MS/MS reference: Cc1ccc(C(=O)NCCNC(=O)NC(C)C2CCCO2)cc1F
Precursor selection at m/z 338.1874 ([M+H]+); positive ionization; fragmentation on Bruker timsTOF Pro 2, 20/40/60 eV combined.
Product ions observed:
    78.034/15 <C5H4N+>
    99.081/15 <C6H11O+>
    106.029/38 <C6H4NO+>
    109.045/38 <C7H6F+>
    116.108/27 <C6H14NO+>
    137.040/100 <C8H6FO+>
    180.083/95 <C10H11FNO+>
    197.109/49 <C10H14FN2O+>
Ion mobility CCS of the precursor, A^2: 183.9
